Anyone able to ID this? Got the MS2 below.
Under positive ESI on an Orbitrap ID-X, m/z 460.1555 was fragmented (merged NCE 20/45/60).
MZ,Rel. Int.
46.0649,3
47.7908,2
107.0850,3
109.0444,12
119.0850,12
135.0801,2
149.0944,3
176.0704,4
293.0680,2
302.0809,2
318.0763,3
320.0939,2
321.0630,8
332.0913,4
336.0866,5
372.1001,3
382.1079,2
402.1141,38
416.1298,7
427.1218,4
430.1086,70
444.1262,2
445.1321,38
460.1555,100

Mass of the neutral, [M+H]+ basis: 460.1555 - 1.0073 = 459.1482 Da
Elemental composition C27H22FNO5 (0.0 ppm, RDBE 17), picked from 124 formulas within 5 ppm.
Observed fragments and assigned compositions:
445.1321 C26H20FNO5+, loss of a methyl radical (CH3)
430.1086 C25H17FNO5+, loss of C2H6
416.1298 C25H19FNO4+, loss of C2H4O
402.1141 C24H17FNO4+, loss of C3H6O
336.0866 C19H14NO5+, loss of C8H9F
321.0630 C18H11NO5+, loss of C9H12F
109.0444 C7H6F+, loss of C20H17NO5; fluorobenzyl
Substructure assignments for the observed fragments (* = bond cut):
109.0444 *Cc1ccccc1F
Compound: KRN5. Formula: C27H22FNO5. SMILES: COc1ccc2c(Cc3ccccc3F)c3n(c(=O)c2c1OC)CCc1cc2c(cc1-3)OCO2.
